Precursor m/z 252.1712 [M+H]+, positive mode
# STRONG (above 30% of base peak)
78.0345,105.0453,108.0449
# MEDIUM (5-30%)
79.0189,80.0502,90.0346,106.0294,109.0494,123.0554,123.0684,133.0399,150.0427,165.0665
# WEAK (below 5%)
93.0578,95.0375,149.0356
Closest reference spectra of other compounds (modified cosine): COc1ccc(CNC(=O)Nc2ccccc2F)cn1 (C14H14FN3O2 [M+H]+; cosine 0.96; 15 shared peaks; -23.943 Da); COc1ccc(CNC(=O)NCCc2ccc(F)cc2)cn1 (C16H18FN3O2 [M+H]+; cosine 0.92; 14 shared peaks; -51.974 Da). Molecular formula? C13H21N3O2. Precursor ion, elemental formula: C13H22N3O2+. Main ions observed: 165.0665 C8H9N2O2+; 133.0399 C7H5N2O+; 123.0684 C7H9NO+; 108.0449 C6H6NO+; 106.0294 C6H4NO+; 105.0453 C6H5N2+; 80.0502 C5H6N+; 78.0345 C5H4N+. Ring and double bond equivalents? 5. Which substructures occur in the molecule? methoxy, urea, pyridine. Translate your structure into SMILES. CCC(CC)NC(=O)NCc1ccc(OC)nc1. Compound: 1-[(6-methoxypyridin-3-yl)methyl]-3-(pentan-3-yl)urea. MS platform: Bruker timsTOF Pro 2. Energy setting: 60 eV. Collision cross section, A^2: 164.8.
